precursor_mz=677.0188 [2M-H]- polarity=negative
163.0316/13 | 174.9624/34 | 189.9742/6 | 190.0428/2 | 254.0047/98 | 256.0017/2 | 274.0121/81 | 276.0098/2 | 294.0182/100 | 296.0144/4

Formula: C12H12ClF2NO4S. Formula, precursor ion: C24H23Cl2F4N2O8S2-. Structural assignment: O=S(=O)(c1cccc(Cl)c1)N1CCC(F)(F)C(C(=O)O)C1. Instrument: Bruker timsTOF Pro 2. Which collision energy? 60 eV. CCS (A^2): 227.3.
